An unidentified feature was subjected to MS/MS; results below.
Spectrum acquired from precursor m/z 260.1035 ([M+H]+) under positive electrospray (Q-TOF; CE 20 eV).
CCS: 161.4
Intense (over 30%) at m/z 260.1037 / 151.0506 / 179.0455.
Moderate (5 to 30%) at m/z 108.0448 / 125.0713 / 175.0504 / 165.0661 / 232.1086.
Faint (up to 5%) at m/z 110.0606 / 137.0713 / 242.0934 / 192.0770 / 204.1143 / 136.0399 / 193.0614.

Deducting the [M+H]+ adduct from the precursor gives 260.1035 - 1.0073 = 259.0962 Da.
The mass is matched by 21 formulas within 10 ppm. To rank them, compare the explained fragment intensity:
C13H13N3O3 +2.1 ppm, 100%
C8H14ClN7O +5.4 ppm, 99%
C7H14N7O2P +6.0 ppm, 96%
m/z 204.1143 unexplained by C8H14ClN7O; explained by C13H13N3O3 as C11H14N3O+.
Formula C13H13N3O3 matches the most product ion signal (+2.1 ppm, 9 rings plus double bonds).
Main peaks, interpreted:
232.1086 C12H14N3O2+, loss of carbon monoxide (CO)
151.0506 C7H7N2O2+, loss of C6H7NO
125.0713 C6H9N2O+, loss of C7H5NO2
110.0606 C6H8NO+, loss of C7H6N2O2
108.0448 C6H6NO+, loss of C7H8N2O2
Here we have 3-cyclopropyl-N-(4-methoxypyridin-2-yl)-1,2-oxazole-5-carboxamide, C13H13N3O3, whose SMILES is COc1ccnc(NC(=O)c2cc(C3CC3)no2)c1.
